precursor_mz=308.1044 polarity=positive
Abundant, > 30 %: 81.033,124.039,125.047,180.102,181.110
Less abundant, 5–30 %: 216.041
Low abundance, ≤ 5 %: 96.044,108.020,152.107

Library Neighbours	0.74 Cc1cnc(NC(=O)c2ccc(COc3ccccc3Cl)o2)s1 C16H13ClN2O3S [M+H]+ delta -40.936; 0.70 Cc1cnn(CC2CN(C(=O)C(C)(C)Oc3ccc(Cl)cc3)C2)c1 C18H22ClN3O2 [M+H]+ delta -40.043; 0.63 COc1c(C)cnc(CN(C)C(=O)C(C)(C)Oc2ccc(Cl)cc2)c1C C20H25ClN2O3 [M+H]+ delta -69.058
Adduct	[M+H]+
Formula	C16H18ClNO3
Fragments	181.110 C10H15NO2+; 180.102 C10H14NO2+; 81.033 C5H5O+
Groups	amide; benzene ring; furan; aryl chloride
Smiles	O=C(NC(C)CC)c1ccc(COc2ccc(Cl)cc2)o1
Instrument	Orbitrap ID-X
Collision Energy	NCE 30
